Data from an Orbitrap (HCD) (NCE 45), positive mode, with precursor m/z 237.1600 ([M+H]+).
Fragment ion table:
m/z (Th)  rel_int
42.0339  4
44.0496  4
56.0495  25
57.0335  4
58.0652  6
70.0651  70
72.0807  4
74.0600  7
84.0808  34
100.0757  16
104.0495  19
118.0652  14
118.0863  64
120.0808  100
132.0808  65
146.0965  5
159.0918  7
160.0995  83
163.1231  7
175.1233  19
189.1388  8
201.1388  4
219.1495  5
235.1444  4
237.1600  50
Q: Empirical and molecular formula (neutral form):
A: C13H20N2O2
Q: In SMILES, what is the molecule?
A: OCC(O)CN1CCN(c2ccccc2)CC1
